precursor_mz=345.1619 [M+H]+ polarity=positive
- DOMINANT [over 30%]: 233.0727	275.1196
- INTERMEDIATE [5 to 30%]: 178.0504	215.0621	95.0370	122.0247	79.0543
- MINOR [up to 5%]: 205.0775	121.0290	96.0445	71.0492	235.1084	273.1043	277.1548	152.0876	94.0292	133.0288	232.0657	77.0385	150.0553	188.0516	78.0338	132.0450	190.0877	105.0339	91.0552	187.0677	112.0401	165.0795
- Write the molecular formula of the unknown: C19H21FN2O3
- MS2 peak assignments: 275.1196 C15H16FN2O2+; 233.0727 C12H10FN2O2+; 215.0621 C12H8FN2O+; 178.0504 C9H8NO3+; 95.0370 C5H5NO+
- What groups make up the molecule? amide; benzene ring; pyridine; aryl fluoride
- Top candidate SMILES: CC(C)N(C(=O)c1ccnc(OC2CCOC2)c1)c1ccc(F)cc1
- Which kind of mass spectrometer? Bruker timsTOF Pro 2
- CE: 40 eV
- CCS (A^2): 181.7
